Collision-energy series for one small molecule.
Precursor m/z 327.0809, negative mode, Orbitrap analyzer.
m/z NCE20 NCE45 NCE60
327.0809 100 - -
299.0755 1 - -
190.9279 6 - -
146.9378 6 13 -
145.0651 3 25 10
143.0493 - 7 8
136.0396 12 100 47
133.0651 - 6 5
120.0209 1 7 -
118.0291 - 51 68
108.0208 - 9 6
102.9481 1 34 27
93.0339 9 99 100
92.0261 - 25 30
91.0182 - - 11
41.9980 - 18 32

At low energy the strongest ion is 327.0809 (C17H15N2O3S-), but at high energy 93.0339 (C6H5O-) outgrows it.
Which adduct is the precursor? [M-H]-
Major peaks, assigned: 145.0651 C10H9O-; 136.0396 C7H6NO2-; 118.0291 C7H4NO-; 93.0339 C6H5O-; 92.0261 C6H4O-; 91.0182 C6H3O-; 41.9980 CNO-
Deduce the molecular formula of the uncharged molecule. C17H16N2O3S
Which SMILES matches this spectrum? O=C(NN=Cc1cccc(OC2CSC2)c1)c1ccccc1O
Name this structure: 2-hydroxy-N'-[3-(3-thietanyloxy)benzylidene]benzohydrazide
